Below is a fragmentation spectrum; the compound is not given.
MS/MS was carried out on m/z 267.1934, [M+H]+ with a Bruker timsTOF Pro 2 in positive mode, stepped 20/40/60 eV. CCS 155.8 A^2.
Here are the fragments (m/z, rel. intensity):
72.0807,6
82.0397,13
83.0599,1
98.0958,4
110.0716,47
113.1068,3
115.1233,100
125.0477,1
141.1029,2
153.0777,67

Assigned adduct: [M+H]+. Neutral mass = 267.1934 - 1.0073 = 266.1861 Da.
9 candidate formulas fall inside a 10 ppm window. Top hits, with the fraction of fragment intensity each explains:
C9H23FN6O2 -2.0 ppm, 47%
C12H22N6O +2.3 ppm, 100%
C10H27N4O2P -3.9 ppm, 47%
C11H27ClN4O -4.6 ppm, 44%
C11H26N2O5 +7.3 ppm, 71%
C12H22N6O explains the most fragment signal, so it is taken as the formula (+2.3 ppm, 5 rings plus double bonds).
MS2 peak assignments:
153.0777 C6H9N4O+, loss of C6H14N2
115.1233 C6H15N2+, loss of C6H8N4O
110.0716 C5H8N3+, loss of C7H15N3O
82.0397 C3H4N3+, loss of C9H19N3O
72.0807 C4H10N+, loss of C8H13N5O
It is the C12H22N6O compound drawn as CCn1cnnc1CNC(=O)N1CCN(C)CC1C.
